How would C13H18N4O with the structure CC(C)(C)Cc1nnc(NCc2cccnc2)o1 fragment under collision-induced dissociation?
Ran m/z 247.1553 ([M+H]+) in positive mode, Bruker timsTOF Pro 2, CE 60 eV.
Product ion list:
minor [below 5%]: 65.039
intermediate [5-30%]: 92.050 79.042 107.061 135.056 80.050 67.042
dominant [above 30% of base peak]: 93.058
CCS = 167.8
